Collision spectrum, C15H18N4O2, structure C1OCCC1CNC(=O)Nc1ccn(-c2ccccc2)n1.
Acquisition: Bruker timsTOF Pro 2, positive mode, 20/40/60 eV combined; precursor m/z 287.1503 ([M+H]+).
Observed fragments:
{"mass": [77.0394,91.0551,102.0919,104.0500,106.0658,116.0501,117.0566,118.0660,119.0618,131.0613,133.0766,143.0610,158.0719,160.0878,186.0669,287.1509],
 "y": [0.04,0.03,0.08,0.02,0.03,0.06,0.03,0.05,0.04,0.03,0.03,0.10,0.02,1.00,0.65,0.28],
 "ion": ["C6H5+","","C5H12NO+","","","","","","","","","C9H7N2+","C9H8N3+","C9H10N3+","C10H8N3O+","C15H19N4O2+"]}
